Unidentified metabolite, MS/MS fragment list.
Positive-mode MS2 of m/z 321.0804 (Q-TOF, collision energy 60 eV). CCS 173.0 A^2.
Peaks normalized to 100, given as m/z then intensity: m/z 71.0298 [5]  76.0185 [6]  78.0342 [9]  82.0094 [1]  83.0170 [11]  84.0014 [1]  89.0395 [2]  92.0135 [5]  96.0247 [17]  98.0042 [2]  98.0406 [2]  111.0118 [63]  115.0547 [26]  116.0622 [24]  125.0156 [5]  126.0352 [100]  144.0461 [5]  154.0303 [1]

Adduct [M+H]+ -> M = 321.0804 - 1.0073 = 320.0731 Da
Of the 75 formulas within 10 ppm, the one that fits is C16H14ClFN2O2 (+1.1 ppm, RDBE 10).
My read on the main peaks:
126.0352 C6H5FNO+, loss of C10H10ClNO
116.0622 C9H8+, loss of C7H7ClFN2O2
115.0547 C9H7+, loss of C7H8ClFN2O2
96.0247 C5H3FN+, loss of C11H12ClNO2
83.0170 C4H2FN+, loss of C12H13ClNO2
Correct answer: COc1cnc(C(=O)N2CC(c3ccc(Cl)cc3)C2)c(F)c1 with formula C16H14ClFN2O2
